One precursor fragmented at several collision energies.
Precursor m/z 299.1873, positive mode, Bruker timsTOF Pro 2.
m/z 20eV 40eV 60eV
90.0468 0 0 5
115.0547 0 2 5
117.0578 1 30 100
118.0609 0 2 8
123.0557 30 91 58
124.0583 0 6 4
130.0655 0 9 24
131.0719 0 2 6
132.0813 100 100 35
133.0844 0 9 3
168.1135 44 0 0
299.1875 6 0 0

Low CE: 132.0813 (C9H10N+) most intense. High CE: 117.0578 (C8H7N+) most intense.
Name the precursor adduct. [M+H]+
Neutral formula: C17H22N4O
Structure, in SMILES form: CCN(C(=O)c1nn(C)cc1C)C1CCCc2cccnc21
